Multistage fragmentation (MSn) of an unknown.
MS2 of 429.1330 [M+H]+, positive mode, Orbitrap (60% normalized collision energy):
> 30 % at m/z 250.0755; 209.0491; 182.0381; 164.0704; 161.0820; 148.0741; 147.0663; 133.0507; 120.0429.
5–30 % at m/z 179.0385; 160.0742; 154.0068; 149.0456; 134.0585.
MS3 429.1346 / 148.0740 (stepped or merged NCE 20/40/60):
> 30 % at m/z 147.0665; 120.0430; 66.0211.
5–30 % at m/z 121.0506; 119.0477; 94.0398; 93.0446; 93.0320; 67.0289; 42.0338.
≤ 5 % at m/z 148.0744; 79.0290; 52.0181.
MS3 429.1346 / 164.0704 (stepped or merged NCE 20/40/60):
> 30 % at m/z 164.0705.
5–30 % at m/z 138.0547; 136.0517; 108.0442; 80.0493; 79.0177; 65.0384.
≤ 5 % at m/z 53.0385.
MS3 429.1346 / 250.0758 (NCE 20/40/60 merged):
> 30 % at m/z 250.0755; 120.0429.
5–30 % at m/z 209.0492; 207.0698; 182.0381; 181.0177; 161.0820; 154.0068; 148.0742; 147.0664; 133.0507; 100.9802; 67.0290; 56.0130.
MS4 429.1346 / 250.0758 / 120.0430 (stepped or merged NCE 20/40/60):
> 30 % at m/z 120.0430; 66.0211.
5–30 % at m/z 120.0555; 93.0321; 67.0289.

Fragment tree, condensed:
C19H21N6O4S+, minus C10H11N5O2S gives C9H10NO2+
C19H21N6O4S+, minus C9H9NO3 gives C10H12N5OS+, minus C5H8NOS gives C5H4N4+
Question: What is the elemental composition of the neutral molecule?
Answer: C19H20N6O4S
Question: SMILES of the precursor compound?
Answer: O=C(Cn1nc2c(N3CCSCC3)nccn2c1=O)Nc1ccc2c(c1)OCCO2
